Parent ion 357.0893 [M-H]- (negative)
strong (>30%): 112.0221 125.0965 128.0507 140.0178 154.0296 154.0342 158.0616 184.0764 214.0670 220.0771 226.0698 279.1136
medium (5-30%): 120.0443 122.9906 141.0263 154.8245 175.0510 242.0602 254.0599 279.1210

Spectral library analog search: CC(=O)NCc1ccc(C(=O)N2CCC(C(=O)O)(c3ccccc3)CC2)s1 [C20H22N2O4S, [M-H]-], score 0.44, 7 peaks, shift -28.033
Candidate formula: C18H18N2O4S
Which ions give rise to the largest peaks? 158.0616 C10H8NO-, 140.0178 C6H6NOS-, 112.0221 C5H6NS-
Precursor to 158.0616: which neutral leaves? C8H9NO3S
Connectivity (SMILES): CC(=O)NCc1ccc(C(=O)N2Cc3ccccc3CC2C(=O)O)s1
Name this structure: 2-[5-(acetamidomethyl)thiophene-2-carbonyl]-1,2,3,4-tetrahydroisoquinoline-3-carboxylic acid
Which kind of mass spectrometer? Bruker timsTOF Pro 2
Which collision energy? 40 eV
CCS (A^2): 202.6
